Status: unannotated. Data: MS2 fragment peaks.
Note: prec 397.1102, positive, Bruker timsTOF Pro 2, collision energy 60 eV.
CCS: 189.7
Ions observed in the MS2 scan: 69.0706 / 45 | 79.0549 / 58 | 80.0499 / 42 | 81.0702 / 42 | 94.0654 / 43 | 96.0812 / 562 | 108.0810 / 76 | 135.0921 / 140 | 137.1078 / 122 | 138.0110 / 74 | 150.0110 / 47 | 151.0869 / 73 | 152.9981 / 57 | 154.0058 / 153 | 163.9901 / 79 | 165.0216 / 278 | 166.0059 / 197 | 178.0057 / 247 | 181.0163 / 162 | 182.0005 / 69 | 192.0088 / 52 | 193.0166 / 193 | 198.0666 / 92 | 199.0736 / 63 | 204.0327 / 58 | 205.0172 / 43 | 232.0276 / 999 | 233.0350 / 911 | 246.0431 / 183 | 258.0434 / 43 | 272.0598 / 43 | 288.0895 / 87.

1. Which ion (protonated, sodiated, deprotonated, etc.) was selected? [M+H]+
2. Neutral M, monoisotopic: 396.1023
3. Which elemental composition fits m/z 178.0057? C9H5ClNO+
4. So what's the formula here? C17H21ClN4O3S
5. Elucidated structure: CC1CCCc2nc(S(=O)(=O)Nc3cc(Cl)ccc3C(=O)N(C)C)cn21
